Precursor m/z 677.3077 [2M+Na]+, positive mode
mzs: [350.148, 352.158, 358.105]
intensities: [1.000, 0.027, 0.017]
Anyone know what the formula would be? C18H21N3O3. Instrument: Bruker timsTOF Pro 2. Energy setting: 20 eV. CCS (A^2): 245.4.
